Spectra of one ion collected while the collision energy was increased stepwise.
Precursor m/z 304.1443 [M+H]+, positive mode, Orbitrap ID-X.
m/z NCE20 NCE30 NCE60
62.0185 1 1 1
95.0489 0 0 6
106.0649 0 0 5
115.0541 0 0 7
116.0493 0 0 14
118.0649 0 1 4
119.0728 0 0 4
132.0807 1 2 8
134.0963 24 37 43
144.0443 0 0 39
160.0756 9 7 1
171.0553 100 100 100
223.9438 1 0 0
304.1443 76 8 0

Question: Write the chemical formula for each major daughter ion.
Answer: 171.0553 C10H7N2O+, 144.0443 C9H6NO+, 134.0963 C9H12N+, 116.0493 C8H6N+
Question: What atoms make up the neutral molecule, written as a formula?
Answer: C19H17N3O
Question: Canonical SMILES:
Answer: CC1CN(C(=O)c2cn[nH]c2-c2ccccc2)c2ccccc21
